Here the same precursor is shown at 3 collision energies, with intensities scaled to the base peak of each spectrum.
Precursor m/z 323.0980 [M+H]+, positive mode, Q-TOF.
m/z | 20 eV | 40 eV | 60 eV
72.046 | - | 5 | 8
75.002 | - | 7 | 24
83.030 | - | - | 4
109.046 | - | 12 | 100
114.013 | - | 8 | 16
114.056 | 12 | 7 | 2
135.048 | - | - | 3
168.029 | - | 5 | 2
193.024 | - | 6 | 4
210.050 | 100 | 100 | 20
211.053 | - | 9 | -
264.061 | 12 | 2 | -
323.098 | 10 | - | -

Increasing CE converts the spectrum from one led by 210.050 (C9H9FN3S+) to one led by 109.046 (C7H6F+).
{"fragments": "264.061 C12H11FN3OS+, 210.050 C9H9FN3S+, 114.056 C5H8NO2+, 109.046 C7H6F+", "formula": "C14H15FN4O2S", "smiles": "CC(=O)NCCC(=O)Nc1nnc(Cc2ccccc2F)s1"}
